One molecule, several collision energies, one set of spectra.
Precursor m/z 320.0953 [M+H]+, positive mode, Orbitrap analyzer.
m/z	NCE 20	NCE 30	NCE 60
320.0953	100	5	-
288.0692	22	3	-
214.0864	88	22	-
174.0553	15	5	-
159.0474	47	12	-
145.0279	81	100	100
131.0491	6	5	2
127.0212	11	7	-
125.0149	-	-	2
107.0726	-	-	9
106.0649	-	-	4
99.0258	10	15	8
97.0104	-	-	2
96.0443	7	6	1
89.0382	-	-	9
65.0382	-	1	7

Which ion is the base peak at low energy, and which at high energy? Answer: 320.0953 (C16H18NO4S+) and 145.0279 (C9H5O2+), respectively.
formula	C16H17NO4S
smiles	O=C(c1cc2ccccc2o1)N1CCC(SCC(=O)OC)C1
